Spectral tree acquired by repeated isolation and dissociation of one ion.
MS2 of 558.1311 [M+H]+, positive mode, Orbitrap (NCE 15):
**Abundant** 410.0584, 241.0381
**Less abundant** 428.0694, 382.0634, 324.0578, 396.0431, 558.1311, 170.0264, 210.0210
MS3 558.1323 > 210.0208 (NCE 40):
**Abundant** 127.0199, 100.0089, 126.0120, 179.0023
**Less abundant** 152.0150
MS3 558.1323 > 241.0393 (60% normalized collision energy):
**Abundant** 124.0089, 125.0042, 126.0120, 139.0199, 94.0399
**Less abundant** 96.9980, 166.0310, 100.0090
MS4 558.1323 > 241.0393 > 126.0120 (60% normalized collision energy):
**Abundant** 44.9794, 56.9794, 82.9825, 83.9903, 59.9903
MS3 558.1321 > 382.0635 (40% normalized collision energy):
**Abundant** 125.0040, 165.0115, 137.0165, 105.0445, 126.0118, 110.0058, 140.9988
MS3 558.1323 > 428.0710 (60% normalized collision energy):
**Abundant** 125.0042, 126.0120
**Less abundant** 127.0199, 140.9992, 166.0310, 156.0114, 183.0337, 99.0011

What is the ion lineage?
C21H28N5O9S2+ -(C12H20N4O6S)-> C9H8NO3S+
C21H28N5O9S2+ -(C13H19NO6S)-> C8H9N4O3S+ -(C4H5NO3)-> C4H4N3S+
C21H28N5O9S2+ -(C7H12O5)-> C14H16N5O4S2+
Question: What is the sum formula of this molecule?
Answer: C21H27N5O9S2
Question: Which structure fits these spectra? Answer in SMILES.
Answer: COCC1=C(C(=O)OC(C)OC(=O)OC(C)C)N2C(=O)C(NC(=O)C(=NOC)c3csc(N)n3)C2SC1
Question: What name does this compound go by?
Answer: cefpodoxime proxetil
